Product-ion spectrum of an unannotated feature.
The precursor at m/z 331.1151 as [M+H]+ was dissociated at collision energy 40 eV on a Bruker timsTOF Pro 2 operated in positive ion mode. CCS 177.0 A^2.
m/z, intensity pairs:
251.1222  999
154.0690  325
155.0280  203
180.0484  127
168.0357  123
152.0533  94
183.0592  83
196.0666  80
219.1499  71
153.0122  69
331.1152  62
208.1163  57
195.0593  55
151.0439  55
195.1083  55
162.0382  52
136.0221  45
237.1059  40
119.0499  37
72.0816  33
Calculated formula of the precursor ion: C14H23N2O3S2+
Assign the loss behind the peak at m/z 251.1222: CH4O2S
Elemental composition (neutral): C14H22N2O3S2
What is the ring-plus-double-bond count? 5
Detected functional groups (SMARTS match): amide; thiazole
Annotated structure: CC(C)(CNC(=O)c1scnc1C1CCCC1)S(C)(=O)=O
